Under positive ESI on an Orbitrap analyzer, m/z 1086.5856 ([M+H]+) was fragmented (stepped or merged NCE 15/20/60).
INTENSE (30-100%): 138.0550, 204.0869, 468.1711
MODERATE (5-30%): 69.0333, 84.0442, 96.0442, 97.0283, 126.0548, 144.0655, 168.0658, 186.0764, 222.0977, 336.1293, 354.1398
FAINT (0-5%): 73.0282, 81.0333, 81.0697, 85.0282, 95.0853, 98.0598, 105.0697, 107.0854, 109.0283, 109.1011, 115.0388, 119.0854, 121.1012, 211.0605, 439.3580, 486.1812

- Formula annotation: C54H87NO21
- Which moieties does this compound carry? ester, amide, alcohol, glycoside
- Top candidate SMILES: CC(=O)NC1C(OC2CCC3(C)C(CCC4(C)C3CC=C3C5CC(C)(C)CCC5(C(=O)OC5OC(CO)C(O)C(O)C5O)CCC34C)C2(C)C)OC(COC2OCC(O)C(O)C2OC2OCC(O)C(O)C2O)C(O)C1O
